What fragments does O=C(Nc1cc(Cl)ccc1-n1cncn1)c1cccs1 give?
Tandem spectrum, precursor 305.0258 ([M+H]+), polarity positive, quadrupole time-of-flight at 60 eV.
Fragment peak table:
over 30%:
110.9905 [C5H3OS+]
5 to 30%:
82.9955 [C4H3S+] 123.9949 [C6H3ClN+]
CCS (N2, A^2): 167.2
